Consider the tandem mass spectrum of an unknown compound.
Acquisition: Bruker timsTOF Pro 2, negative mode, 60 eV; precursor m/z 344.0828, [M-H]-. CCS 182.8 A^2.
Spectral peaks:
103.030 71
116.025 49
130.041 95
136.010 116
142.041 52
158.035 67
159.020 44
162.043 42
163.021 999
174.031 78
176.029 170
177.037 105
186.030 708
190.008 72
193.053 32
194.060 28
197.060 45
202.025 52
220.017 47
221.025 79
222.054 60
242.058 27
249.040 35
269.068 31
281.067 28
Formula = C15H15N5O3S
Smiles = COC(=O)c1cc(C)nc2nc(SCc3cnn(C)c3)[nH]c(=O)c12
